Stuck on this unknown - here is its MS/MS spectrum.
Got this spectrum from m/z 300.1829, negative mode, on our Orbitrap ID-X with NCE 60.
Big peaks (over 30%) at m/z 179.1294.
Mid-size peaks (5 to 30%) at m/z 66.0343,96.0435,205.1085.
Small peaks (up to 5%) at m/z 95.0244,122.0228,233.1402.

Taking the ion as [M-H]-, the neutral mass is 300.1829 + 1.0073 = 301.1902 Da.
With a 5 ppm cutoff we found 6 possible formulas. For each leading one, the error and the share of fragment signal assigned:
C16H23N5O -0.3 ppm, 100%
C13H24FN5O2 -4.1 ppm, 90%
C15H27NO5 +4.2 ppm, 93%
Unlike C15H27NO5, C16H23N5O can explain m/z 96.0435, namely as C3H4N4-.
On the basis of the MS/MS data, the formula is C16H23N5O (-0.3 ppm; 8 rings and double bonds).
How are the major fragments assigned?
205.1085 C10H13N4O-, loss of C6H9N
179.1294 C9H15N4-, loss of C7H7NO
96.0435 C3H4N4-, loss of C13H18NO
66.0343 C4H4N-, loss of C12H18N4O
These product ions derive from CC(C(=O)Nc1n[nH]c(CCC2CCCC2)n1)n1cccc1, molecular formula C16H23N5O.
